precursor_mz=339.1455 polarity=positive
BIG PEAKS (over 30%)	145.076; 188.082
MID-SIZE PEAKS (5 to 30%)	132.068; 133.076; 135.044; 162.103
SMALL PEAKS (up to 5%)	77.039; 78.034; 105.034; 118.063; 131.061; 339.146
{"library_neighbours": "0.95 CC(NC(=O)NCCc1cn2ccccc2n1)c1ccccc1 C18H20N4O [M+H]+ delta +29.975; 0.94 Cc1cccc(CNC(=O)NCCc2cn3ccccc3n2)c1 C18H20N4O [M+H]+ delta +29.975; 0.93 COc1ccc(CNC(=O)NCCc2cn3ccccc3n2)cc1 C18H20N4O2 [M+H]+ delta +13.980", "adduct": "[M+H]+", "candidate_formulas": "C9H20FN8O3P (+0.7 ppm), C18H18N4O3 (+1.0 ppm), C14H22F3N2O2P (+3.3 ppm), C13H19ClN8O (+3.5 ppm); 56 CHNOPSFCl formulas within 10 ppm", "formula": "C18H18N4O3", "precursor_ion": "C18H19N4O3+", "fragments": "188.082 C10H10N3O+, 162.103 C9H12N3+, 145.076 C9H9N2+, 135.044 C8H7O2+, 132.068 C8H8N2+", "diagnostic_ions": "135.044 = methylenedioxybenzyl or methoxybenzoyl, 77.039 = phenyl", "name": "1-[(1,3-dioxaindan-5-yl)methyl]-3-(2-{imidazo[1,2-a]pyridin-2-yl}ethyl)urea", "smiles": "O=C(NCCc1cn2ccccc2n1)NCc1ccc2c(c1)OCO2", "instrument": "Bruker timsTOF Pro 2", "collision_energy": "20/40/60 eV combined", "ccs": "180.5"}
